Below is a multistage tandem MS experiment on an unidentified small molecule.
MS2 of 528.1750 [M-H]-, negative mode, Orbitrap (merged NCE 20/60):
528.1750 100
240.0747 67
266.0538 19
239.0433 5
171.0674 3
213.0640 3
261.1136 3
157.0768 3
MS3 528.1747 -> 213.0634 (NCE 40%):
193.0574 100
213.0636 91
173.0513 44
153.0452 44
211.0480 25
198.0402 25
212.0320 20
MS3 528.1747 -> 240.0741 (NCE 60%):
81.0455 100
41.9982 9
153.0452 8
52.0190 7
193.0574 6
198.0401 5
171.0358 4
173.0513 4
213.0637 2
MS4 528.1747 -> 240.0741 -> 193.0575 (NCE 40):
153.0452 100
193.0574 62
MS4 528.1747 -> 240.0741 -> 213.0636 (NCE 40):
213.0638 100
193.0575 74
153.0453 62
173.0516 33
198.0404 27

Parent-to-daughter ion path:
C28H21F3N7O- -(C18H13N5O)-> C10H8F3N2-
C28H21F3N7O- -(C17H12N4O)-> C11H9F3N3- -(CH2FN)-> C10H7F2N2-
C28H21F3N7O- -(C17H12N4O)-> C11H9F3N3- -(CHN)-> C10H8F3N2-
Formula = C28H22F3N7O
Name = Nilotinib
Smiles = Cc1cn(-c2cc(NC(=O)c3ccc(C)c(Nc4nccc(-c5cccnc5)n4)c3)cc(C(F)(F)F)c2)cn1
